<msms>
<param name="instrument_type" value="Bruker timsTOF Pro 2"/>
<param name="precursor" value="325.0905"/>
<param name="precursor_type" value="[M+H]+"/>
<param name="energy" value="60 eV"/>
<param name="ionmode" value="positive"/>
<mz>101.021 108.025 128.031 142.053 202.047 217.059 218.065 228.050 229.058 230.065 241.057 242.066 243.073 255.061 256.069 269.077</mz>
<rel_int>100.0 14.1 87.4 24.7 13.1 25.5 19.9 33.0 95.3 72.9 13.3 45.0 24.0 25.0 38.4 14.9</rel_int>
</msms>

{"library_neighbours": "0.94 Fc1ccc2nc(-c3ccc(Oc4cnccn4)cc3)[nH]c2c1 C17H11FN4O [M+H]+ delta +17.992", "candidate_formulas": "C16H15ClF2N2O (-2.7 ppm), C17H10F2N4O (+3.0 ppm), C11H12F4N4O3 (-4.1 ppm), C8H16ClF3N4O4 (+6.2 ppm); 75 CHNOPSFCl formulas within 10 ppm", "formula": "C17H10F2N4O", "precursor_ion": "C17H11F2N4O+", "smiles": "Fc1cc2nc(-c3ccc(Oc4cnccn4)cc3)[nH]c2cc1F", "name": "5,6-difluoro-2-[4-(pyrazin-2-yloxy)phenyl]-1H-1,3-benzodiazole"}
